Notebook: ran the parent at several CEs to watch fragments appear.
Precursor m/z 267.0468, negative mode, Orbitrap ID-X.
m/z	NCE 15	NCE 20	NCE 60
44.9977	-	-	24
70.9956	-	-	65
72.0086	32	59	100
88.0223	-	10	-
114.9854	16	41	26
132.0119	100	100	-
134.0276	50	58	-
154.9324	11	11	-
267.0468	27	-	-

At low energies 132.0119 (C4H6NO2S-) dominates the spectrum; 72.0086 (C2H2NO2-) does so at high energies.
1. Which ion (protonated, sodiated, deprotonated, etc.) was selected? [M-H]-
2. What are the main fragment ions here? 134.0276 C4H8NO2S-, 132.0119 C4H6NO2S-, 114.9854 C4H3O2S-, 72.0086 C2H2NO2-, 70.9956 C3H3S-, 44.9977 CHO2-
3. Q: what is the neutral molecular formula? C8H16N2O4S2
4. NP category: Amino acids and Peptides / Small peptides / Aminoacids
5. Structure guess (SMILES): NC(CCSSCCC(N)C(=O)O)C(=O)O
